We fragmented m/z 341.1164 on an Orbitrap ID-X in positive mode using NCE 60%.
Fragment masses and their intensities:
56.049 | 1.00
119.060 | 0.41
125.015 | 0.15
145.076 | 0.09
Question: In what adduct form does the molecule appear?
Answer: [M+H]+
Question: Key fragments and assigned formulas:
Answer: 145.076 C9H9N2+; 125.015 C7H6Cl+; 119.060 C7H7N2+; 56.049 C3H6N+
Question: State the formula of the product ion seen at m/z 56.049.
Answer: C3H6N+
Question: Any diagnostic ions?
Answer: 125.015 = chlorobenzyl
Question: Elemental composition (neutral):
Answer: C18H17ClN4O
Question: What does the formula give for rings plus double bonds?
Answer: 12
Question: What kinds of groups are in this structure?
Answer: urea, benzene ring, imidazole, aryl chloride
Question: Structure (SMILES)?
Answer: O=C(NCc1ccc(Cl)cc1)N1CC(n2cnc3ccccc32)C1
